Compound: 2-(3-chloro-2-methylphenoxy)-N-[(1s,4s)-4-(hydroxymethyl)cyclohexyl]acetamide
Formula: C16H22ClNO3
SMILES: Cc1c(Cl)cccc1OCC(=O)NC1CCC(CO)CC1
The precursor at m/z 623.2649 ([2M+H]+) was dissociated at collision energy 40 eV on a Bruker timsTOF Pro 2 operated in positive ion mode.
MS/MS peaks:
Faint (up to 5%): 124.114 [C8H14N+]	294.125 [C16H21ClNO2+] | Moderate (5 to 30%): 65.038 [C5H5+]	95.086 [C7H11+]	200.046 [C9H11ClNO2+]	200.050 | Intense (over 30%): 312.136 [C16H23ClNO3+]
CCS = 265.6
